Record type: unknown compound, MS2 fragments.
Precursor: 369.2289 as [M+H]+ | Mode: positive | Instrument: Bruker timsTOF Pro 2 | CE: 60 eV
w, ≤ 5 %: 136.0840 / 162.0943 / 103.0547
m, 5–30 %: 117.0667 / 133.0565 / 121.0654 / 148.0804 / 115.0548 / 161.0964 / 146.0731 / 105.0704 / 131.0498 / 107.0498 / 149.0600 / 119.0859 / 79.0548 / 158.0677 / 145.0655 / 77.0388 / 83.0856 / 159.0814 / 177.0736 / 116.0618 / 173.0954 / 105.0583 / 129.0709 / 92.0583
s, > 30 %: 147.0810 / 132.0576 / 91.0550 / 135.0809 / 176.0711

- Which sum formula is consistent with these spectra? C21H28N4O2
- Identify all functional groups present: amide; methoxy; benzene ring
- Molecular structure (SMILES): COc1ccc2c(c1)CN(C(=O)CCn1ccnn1)C(C1CCCCC1)C2
- Substance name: 1-(3-cyclohexyl-7-methoxy-1,2,3,4-tetrahydroisoquinolin-2-yl)-3-(1H-1,2,3-triazol-1-yl)propan-1-one
